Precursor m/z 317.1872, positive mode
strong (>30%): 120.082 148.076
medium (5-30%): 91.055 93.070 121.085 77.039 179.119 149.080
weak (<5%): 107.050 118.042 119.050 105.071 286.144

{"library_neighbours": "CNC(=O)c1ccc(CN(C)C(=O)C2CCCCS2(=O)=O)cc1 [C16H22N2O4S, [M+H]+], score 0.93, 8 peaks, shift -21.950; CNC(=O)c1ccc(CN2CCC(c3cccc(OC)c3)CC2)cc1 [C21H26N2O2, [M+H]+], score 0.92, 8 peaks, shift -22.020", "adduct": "[M+H]+", "candidate_formulas": "C12H26F2N2O5 (-3.3 ppm), C18H24N2O3 (+3.9 ppm), C23H24O (-8.8 ppm); 26 CHNOPSFCl formulas within 10 ppm", "formula": "C18H24N2O3", "fragments": "148.076 C9H10NO+; 120.082 C8H10N+; 93.070 C7H9+; 91.055 C7H7+; 77.039 C6H5+", "name": "N-methyl-N-{[4-(methylcarbamoyl)phenyl]methyl}-6-oxaspiro[2.5]octane-1-carboxamide", "smiles": "CNC(=O)c1ccc(CN(C)C(=O)C2CC23CCOCC3)cc1", "instrument": "Bruker timsTOF Pro 2", "collision_energy": "40 eV", "ccs": "180.1"}
